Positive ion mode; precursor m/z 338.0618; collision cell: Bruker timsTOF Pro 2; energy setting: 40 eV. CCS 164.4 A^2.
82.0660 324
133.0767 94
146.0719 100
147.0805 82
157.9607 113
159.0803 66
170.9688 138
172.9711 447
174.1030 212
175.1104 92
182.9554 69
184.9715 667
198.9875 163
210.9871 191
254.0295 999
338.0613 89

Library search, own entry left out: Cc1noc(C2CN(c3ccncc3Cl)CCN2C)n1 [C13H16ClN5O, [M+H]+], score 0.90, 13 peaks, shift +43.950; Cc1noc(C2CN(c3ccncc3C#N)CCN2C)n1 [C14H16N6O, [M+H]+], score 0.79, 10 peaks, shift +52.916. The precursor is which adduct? [M+H]+. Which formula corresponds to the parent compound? C13H16BrN5O. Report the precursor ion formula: C13H17BrN5O+. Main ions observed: 254.0295 C10H13BrN3+, 184.9715 C6H6BrN2+, 172.9711 C5H6BrN2+. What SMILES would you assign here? Cc1noc(C2CN(c3ccncc3Br)CCN2C)n1.
